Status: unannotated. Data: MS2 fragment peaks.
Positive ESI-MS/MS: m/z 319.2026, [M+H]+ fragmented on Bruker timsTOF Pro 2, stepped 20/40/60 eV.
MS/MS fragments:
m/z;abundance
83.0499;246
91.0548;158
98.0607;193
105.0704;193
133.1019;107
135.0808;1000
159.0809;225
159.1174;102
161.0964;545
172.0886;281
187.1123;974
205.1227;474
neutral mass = 318.1943
fragments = 205.1227 C13H17O2+, 187.1123 C13H15O+, 172.0886 C12H12O+, 161.0964 C11H13O+, 159.0809 C11H11O+, 135.0808 C9H11O+, 105.0704 C8H9+, 83.0499 C5H7O+
diagnostic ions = 91.0548 = benzyl/tropylium
formula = C18H26N2O3
smiles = Cc1ccc(CNC(=O)N(C)C2CC2)c(OCC2CCOC2)c1
